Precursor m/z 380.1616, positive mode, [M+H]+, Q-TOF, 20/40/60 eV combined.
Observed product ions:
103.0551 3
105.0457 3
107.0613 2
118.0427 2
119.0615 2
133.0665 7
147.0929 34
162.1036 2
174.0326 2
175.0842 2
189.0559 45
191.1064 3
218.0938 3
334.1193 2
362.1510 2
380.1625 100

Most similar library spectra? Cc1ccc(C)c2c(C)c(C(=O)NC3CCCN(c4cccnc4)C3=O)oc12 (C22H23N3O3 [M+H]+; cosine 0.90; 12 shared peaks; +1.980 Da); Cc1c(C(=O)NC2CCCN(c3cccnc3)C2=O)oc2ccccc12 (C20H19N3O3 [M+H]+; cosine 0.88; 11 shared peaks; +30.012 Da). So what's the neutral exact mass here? 379.1532. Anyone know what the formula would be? C21H21N3O4. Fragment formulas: 189.0559 C11H9O3+, 147.0929 C9H11N2+, 133.0665 C9H9O+, 103.0551 C8H7+. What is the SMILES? C1CCN(c2cccnc2)C(=O)C1NC(=O)c1oc2c(OC)cccc2c1C.
